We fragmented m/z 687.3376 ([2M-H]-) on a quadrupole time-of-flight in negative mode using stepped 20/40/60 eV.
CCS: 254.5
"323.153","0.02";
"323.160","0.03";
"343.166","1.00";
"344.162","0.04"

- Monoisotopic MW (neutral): 344.1712
- Write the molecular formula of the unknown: C17H23F3N2O2
- State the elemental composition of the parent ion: C34H45F6N4O4-
